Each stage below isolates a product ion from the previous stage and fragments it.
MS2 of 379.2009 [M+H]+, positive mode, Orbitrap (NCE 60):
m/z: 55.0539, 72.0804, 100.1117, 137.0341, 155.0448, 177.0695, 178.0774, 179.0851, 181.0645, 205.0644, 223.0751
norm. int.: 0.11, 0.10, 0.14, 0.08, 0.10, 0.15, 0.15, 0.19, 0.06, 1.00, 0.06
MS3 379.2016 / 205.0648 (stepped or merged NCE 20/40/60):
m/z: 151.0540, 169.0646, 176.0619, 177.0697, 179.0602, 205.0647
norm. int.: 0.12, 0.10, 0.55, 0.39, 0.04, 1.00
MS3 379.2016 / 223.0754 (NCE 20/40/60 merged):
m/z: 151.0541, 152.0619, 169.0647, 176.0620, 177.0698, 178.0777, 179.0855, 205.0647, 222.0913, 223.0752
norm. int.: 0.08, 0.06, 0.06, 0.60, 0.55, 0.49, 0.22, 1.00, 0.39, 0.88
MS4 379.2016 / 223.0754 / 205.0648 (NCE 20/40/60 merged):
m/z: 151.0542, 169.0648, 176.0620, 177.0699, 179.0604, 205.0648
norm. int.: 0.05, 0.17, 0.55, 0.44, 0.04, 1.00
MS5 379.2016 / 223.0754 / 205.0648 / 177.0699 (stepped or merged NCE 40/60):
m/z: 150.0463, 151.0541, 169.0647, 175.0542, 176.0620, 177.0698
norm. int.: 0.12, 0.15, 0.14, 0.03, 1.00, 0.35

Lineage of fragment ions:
C23H27N2O3+, minus C8H18N2O2 gives C15H9O+
C23H27N2O3+, minus C8H16N2O gives C15H11O2+, minus H2O gives C15H9O+, minus CO gives C14H9+
formula	C23H26N2O3
smiles	CC1=C(C(=O)OC2CCCCCC2)C(c2cccc3ccccc23)NC(=O)N1
name	cycloheptyl 6-methyl-4-(1-naphthyl)-2-oxo-1,2,3,4-tetrahydro-5-pyrimidinecarboxylate
